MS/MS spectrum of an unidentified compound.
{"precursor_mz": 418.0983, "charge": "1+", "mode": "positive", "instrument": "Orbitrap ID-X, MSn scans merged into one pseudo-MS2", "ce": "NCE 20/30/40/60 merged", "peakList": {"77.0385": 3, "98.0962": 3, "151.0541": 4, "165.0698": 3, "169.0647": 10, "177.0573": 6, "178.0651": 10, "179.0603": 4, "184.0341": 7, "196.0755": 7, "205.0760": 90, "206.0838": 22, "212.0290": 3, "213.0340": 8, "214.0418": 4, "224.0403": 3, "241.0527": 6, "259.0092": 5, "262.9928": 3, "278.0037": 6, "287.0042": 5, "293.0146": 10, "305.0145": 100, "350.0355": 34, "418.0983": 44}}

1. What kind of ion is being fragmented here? [M+H]+
2. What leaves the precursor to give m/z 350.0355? C5H8
3. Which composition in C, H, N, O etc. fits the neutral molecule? C20H20ClN3O3S
4. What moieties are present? amide, sulfonamide, benzene ring, aryl chloride
5. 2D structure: O=C(CN1N=C(c2ccccc2)c2cc(Cl)ccc2S1(=O)=O)NC1CCCC1
